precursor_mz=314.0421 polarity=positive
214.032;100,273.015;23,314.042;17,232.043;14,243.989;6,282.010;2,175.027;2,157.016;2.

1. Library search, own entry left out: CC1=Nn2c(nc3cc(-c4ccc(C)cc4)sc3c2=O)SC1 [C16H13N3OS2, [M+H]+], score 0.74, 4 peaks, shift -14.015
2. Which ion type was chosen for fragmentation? [M+H]+
3. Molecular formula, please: C15H11N3OS2
4. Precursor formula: C15H12N3OS2+
5. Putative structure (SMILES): CC1=Nn2c(nc3scc(-c4ccccc4)c3c2=O)SC1
6. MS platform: Orbitrap ID-X
7. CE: 30% (normalized)
